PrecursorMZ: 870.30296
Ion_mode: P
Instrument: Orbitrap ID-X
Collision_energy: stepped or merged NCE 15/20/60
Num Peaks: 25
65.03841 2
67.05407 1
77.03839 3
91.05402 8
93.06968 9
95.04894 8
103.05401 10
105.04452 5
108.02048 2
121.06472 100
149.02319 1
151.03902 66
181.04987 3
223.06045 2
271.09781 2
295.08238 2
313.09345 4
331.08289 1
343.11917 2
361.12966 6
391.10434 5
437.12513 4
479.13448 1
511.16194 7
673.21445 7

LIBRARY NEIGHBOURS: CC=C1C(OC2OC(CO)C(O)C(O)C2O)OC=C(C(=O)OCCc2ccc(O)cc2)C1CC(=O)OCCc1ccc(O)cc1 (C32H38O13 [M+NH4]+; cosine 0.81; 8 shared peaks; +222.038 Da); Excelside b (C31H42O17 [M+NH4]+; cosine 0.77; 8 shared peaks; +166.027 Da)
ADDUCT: [M+NH4]+
FORMULA: C39H48O21
PRECURSOR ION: C39H52NO21+
FRAGMENTS: 151.03902 C8H7O3+, 121.06472 C8H9O+, 103.05401 C8H7+, 93.06968 C7H9+, 91.05402 C7H7+
CLASS: Hydrolyzable tannins
SMILES: COC(=O)C1=COC(OC2OC(CO)C(O)C(O)C2O)C(=CCOC(=O)c2ccc(OC3OC(CO)C(O)C(O)C3O)c(OC)c2)C1CC(=O)OCCc1ccc(O)cc1
